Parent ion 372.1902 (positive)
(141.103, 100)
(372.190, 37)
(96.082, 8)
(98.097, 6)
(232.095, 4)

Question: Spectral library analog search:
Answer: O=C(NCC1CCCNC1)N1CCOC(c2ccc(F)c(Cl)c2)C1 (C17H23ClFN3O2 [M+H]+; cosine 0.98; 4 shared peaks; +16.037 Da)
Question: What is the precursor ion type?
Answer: [M+H]+
Question: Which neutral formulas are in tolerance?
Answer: C18H24F3N3O2 (+2.3 ppm), C12H26FN5O7 (+3.5 ppm), C20H25N3O4 (-4.3 ppm), C12H27ClFN7O3 (-5.0 ppm); 60 CHNOPSFCl formulas within 10 ppm
Question: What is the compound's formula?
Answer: C18H24F3N3O2
Question: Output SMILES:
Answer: O=C(NCC1CCCNC1)N1CCOC(c2ccc(C(F)(F)F)cc2)C1
Question: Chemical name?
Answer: N-[(piperidin-3-yl)methyl]-2-[4-(trifluoromethyl)phenyl]morpholine-4-carboxamide
Question: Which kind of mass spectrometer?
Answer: Bruker timsTOF Pro 2
Question: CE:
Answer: 20/40/60 eV combined
Question: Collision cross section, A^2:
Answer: 173.8
